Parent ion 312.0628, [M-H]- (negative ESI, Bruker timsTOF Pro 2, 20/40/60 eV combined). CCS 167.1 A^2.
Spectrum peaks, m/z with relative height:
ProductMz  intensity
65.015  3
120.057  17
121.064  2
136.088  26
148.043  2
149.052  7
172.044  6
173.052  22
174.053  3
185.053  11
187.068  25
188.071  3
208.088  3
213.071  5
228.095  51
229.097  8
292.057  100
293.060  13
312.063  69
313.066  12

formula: C13H13F2N3O2S
smiles: CCc1cc(NS(=O)(=O)c2ccc(F)cc2F)nc(C)n1
name: N-(6-ethyl-2-methylpyrimidin-4-yl)-2,4-difluorobenzene-1-sulfonamide
